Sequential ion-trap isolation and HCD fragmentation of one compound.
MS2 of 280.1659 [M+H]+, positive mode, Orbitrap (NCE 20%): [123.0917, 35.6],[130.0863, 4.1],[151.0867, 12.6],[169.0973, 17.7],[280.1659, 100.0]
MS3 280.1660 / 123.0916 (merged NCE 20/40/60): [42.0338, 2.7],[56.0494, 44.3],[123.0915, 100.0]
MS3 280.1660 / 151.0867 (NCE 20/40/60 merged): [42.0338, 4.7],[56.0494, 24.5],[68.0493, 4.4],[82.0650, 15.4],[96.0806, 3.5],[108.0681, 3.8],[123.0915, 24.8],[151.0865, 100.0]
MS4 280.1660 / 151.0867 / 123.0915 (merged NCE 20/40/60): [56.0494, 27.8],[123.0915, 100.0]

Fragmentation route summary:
C14H22N3O3+, minus C7H11NO3 gives C7H11N2+
C14H22N3O3+, minus C6H11NO2 gives C8H11N2O+, minus CO gives C7H11N2+
- Neutral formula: C14H21N3O3
- Predicted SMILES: Cc1nn(C)c(C)c1CC(=O)N(CC(=O)O)CC1CC1
